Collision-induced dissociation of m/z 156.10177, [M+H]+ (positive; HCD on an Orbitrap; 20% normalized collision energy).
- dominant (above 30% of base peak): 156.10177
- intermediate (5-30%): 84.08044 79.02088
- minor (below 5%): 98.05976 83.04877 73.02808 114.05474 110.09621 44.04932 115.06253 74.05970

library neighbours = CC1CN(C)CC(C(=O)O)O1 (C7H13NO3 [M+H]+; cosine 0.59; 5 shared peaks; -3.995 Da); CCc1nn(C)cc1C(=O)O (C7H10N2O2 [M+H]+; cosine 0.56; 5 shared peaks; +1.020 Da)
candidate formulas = C8H13NO2 (-0.9 ppm)
formula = C8H13NO2
diagnostic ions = 84.08044 = tetrahydropyridinium (piperidine type)
class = Morpholines
np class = Alkaloids > Ornithine alkaloids
smiles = CN1C2CC(O)CC1C1OC12
name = Scopine
